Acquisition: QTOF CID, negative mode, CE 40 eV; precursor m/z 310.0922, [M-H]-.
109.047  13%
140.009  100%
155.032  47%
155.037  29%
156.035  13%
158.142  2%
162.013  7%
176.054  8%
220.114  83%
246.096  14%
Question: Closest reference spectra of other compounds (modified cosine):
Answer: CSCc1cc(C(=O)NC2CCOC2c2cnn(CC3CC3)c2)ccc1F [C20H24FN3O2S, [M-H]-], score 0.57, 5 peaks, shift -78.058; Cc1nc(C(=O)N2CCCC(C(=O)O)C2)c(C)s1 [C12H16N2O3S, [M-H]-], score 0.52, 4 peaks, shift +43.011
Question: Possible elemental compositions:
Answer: C15H18FNO3S (+1.1 ppm), C15H16ClF2N3 (-1.9 ppm), C12H16F3NO5 (+4.6 ppm); 43 CHNOPSFCl formulas within 10 ppm
Question: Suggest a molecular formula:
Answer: C15H18FNO3S
Question: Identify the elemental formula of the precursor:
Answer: C15H17FNO3S-
Question: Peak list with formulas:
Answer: 220.114 C13H15FNO-; 155.032 C8H8FS-; 140.009 C7H5FS-
Question: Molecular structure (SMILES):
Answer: CSCc1cc(C(=O)N2CCC(C(=O)O)CC2)ccc1F
Question: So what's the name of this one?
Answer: 1-{4-fluoro-3-[(methylsulfanyl)methyl]benzoyl}piperidine-4-carboxylic acid
